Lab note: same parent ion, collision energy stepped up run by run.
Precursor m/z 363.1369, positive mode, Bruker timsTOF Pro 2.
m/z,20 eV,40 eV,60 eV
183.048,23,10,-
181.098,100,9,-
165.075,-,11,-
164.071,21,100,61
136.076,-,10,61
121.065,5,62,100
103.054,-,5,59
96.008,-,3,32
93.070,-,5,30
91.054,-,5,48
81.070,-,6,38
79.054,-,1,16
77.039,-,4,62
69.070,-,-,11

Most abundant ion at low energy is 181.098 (C9H13N2O2+); at high energy it is 121.065 (C8H9O+).
{"adduct": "[M+H]+", "fragments": "183.048 C9H11O2S+, 181.098 C9H13N2O2+, 164.071 C9H10NO2+, 136.076 C8H10NO+, 121.065 C8H9O+, 103.054 C8H7+, 96.008 C4H2NO2+, 91.054 C7H7+", "formula": "C18H22N2O4S", "smiles": "c1(C2CCCC2)nc(C(=O)NC(C)c2ccc(S(C)(=O)=O)cc2)co1"}
